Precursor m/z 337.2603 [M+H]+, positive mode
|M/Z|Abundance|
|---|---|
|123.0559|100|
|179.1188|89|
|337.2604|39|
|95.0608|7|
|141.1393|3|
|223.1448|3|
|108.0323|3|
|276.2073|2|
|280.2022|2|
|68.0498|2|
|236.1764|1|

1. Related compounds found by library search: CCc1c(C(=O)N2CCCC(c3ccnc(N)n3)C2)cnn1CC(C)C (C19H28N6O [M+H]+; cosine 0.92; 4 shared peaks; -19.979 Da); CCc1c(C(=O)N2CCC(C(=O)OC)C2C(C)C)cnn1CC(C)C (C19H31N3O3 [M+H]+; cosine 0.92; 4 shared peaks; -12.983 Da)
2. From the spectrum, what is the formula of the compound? C18H32N4O2
3. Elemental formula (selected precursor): C18H33N4O2+
4. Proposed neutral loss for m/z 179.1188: C8H18N2O
5. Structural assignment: C1(C)CN(C(=O)c2cnn(CC(C)C)c2CC)CC(C)N1CCO
6. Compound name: 2-[(2R,6S)-4-[5-ethyl-1-(2-methylpropyl)-1H-pyrazole-4-carbonyl]-2,6-dimethylpiperazin-1-yl]ethan-1-ol
7. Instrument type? Bruker timsTOF Pro 2
8. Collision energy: stepped 20/40/60 eV
9. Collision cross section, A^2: 190.3
